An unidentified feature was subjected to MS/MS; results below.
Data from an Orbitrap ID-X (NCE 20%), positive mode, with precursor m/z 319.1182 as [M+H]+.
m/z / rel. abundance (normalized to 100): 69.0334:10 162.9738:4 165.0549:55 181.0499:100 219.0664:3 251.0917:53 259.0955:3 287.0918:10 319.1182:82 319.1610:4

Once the [M+H]+ adduct is accounted for, M = 319.1182 - 1.0073 = 318.1109 Da.
There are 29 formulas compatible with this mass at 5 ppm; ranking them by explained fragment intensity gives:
C8H20FN4O6P +1.5 ppm, 97%
C8H20F2N6OS2 +0.4 ppm, 96%
C17H18O6 +1.8 ppm, 96%
C15H20F2O3S +2.5 ppm, 96%
C12H19ClN4O4 +4.5 ppm, 72%
Parsimony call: C17H18O6 (+1.8 ppm, RDBE 9) beats C8H20FN4O6P, which covers the fragments equally but needs more heteroatom kinds.
Can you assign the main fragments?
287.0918 C16H15O5+, loss of methanol (CH4O)
251.0917 C13H15O5+, loss of C4H4O
219.0664 C12H11O4+, loss of C5H8O2
181.0499 C9H9O4+, loss of C8H10O2
165.0549 C9H9O3+, loss of C8H10O3
69.0334 C4H5O+, loss of C13H14O5
Interpreted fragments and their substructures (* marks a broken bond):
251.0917 *C=C(OC)C1(*)Oc2cc(OC)cc(OC)c2C1=O
219.0664 *C(C)C1(*)Oc2cc(OC)cc(OC)c2C1=O
69.0334 *C(=O)CC(*)C
To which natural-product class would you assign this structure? Polyketides / Aromatic polyketides / Griseofulvins
Which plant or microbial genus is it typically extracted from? Penicillium
Compound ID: Dechlorogriseofulvin; molecular formula C17H18O6; SMILES COC1=CC(=O)CC(C)C12Oc1cc(OC)cc(OC)c1C2=O
